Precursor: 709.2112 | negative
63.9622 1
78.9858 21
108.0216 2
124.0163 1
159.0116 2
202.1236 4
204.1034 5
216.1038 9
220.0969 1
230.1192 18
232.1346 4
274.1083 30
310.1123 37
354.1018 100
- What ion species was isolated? [2M-H]-
- Which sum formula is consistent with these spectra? C16H21NO6S
- What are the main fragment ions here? 354.1018 C16H20NO6S-, 310.1123 C15H20NO4S-, 274.1083 C15H16NO4-
- RDB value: 7
- Annotated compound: 1-[5-(methanesulfonylmethyl)furan-2-carbonyl]-octahydro-1H-indole-2-carboxylic acid
- Resolved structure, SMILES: CS(=O)(=O)Cc1ccc(C(=O)N2C(C(=O)O)CC3CCCCC32)o1
- MS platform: Bruker timsTOF Pro 2
- Which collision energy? 60 eV
- Collision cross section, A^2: 249.2
